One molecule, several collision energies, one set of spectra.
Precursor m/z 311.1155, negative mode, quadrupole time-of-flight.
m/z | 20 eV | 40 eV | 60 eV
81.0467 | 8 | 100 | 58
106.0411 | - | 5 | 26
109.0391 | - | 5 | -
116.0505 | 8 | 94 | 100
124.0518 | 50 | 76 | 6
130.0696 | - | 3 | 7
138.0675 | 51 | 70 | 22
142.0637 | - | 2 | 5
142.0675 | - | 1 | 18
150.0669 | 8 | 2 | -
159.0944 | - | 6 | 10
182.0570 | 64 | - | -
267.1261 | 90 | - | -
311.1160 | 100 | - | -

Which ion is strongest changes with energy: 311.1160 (C16H15N4O3-) at the low end, 116.0505 (C8H6N-) at the high end.
1. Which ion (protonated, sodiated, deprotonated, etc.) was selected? [M-H]-
2. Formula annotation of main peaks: 267.1261 C15H15N4O-, 182.0570 C7H8N3O3-, 142.0675 C10H8N-, 116.0505 C8H6N-, 106.0411 C5H4N3-
3. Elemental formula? C16H16N4O3
4. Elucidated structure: Cc1cc(C(=O)NC(Cc2c[nH]c3ccccc23)C(=O)O)n[nH]1
